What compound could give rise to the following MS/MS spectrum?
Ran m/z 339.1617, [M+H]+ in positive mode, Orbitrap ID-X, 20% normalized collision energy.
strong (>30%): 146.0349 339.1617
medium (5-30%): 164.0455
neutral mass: 338.1543
fragments: 146.0349 C7H4N3O+
formula: C19H19FN4O
smiles: n1cc(C(=O)N2CCC(Cc3cccc(F)c3)CC2)c2ncccn12
